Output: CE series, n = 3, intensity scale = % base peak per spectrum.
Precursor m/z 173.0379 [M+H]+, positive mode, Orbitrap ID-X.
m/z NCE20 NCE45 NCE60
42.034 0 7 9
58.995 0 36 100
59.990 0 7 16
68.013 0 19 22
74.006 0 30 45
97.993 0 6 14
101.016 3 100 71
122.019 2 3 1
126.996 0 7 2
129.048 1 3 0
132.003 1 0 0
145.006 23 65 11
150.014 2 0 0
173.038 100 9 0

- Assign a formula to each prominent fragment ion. 145.006 C4H5N2O2S+; 101.016 C3H5N2S+; 97.993 C3H2N2S+
- Formula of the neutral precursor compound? C6H8N2O2S
- Canonical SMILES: CCNc1ncc(C(=O)O)s1
- What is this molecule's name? 2-(ethylamino)-1,3-thiazole-5-carboxylic acid
